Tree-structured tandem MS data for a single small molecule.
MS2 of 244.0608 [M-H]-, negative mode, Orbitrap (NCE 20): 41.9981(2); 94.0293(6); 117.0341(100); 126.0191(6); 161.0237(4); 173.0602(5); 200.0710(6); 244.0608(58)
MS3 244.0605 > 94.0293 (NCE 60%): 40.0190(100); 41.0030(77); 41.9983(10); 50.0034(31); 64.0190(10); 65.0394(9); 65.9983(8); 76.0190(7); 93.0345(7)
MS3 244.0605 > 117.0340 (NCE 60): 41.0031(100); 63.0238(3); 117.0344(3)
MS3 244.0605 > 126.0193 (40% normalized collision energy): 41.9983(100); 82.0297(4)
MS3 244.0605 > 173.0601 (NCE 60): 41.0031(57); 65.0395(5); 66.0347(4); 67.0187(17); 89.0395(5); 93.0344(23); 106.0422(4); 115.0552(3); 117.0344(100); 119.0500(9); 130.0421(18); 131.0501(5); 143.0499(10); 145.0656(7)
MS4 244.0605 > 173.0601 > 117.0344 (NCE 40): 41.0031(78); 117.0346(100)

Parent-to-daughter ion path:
C13H10NO4- -(C8H6O3)-> C5H4NO-
C13H10NO4- -(C5H5NO3)-> C8H5O-
C13H10NO4- -(C8H6O)-> C5H4NO3-
Q: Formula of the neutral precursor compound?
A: C13H11NO4
Q: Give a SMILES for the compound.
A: O=C(NC1(C(=O)O)CC1)c1cc2ccccc2o1
